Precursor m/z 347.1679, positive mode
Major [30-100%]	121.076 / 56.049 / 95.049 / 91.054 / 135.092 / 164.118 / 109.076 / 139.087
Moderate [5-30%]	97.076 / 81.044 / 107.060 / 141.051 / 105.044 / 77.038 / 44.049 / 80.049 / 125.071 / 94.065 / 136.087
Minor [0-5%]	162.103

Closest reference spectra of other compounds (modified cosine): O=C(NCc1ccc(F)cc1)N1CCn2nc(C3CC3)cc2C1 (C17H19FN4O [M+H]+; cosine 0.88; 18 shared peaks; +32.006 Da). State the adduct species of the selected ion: [M+H]+. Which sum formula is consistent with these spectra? C18H20F2N4O. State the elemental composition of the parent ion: C18H21F2N4O+. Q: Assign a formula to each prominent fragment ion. 164.118 C9H14N3+; 135.092 C8H11N2+; 121.076 C7H9N2+; 91.054 C7H7+; 56.049 C3H6N+. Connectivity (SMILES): O=C(NC(c1ccccc1)C(F)F)N1CCn2nc(C3CC3)cc2C1. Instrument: Orbitrap ID-X. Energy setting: 60% (normalized).
